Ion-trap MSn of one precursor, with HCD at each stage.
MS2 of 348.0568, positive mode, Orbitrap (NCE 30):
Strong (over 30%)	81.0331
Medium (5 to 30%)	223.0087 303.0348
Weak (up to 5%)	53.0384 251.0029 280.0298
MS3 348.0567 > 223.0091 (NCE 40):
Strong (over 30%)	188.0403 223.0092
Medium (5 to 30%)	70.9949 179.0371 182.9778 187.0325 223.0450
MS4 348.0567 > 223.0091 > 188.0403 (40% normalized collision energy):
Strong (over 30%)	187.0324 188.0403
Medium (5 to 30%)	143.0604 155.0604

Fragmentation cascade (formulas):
C16H15ClN3O2S+ -(C6H7NO2)-> C10H8ClN2S+ -(Cl)-> C10H8N2S+
- Which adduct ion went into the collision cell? [M+H]+
- MolecularFormula: C16H14ClN3O2S
- Suggested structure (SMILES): O=C(Cc1csc(Nc2cccc(Cl)c2)n1)NCc1ccco1
